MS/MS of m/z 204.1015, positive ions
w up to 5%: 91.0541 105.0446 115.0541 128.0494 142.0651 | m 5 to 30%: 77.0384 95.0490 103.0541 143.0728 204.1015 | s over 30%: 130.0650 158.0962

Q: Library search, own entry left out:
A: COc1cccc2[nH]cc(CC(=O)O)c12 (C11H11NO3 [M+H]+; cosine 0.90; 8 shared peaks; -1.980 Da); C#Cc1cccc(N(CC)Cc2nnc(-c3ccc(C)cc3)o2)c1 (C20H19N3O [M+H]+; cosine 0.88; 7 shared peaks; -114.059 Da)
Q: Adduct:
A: [M+H]+
Q: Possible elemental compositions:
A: C12H13NO2 (-2.0 ppm), C7H14ClN5 (+2.2 ppm), C7H13F4NO (+4.4 ppm)
Q: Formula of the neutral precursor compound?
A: C12H13NO2
Q: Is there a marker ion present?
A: 130.0650 = indolylmethyl (quinolinium); 77.0384 = phenyl
Q: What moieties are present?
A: carboxylic acid, benzene ring, indole
Q: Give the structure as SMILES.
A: CCn1cc(CC(=O)O)c2ccccc21
Q: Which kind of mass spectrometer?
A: Orbitrap ID-X, MSn scans merged into one pseudo-MS2
Q: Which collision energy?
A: stepped or merged NCE 20/30/40/60
